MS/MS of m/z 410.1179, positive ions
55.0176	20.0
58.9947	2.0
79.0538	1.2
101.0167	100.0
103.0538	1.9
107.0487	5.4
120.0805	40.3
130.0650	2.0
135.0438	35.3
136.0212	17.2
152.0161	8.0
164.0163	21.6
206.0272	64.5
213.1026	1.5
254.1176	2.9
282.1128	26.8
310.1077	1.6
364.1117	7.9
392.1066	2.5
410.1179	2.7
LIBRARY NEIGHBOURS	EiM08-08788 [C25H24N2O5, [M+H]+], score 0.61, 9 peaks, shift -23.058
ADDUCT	[M+H]+
NEUTRAL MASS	409.1096
CANDIDATE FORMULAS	C14H16F5N7S (-0.4 ppm), C21H25ClFNS2 (+1.3 ppm), C21H19N3O4S (+2.4 ppm), C19H21F2N3OS2 (+3.0 ppm), C15H21F2N3O6S (-3.2 ppm); 92 CHNOPSFCl formulas within 5 ppm
FORMULA	C21H19N3O4S
FRAGMENTS	282.1128 C17H16NO3+, 135.0438 C8H7O2+, 120.0805 C8H10N+, 101.0167 C3H5N2S+, 55.0176 C3H3O+
RDBE	14
INSTRUMENT	Orbitrap ID-X
COLLISION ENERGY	stepped or merged NCE 20/30/60
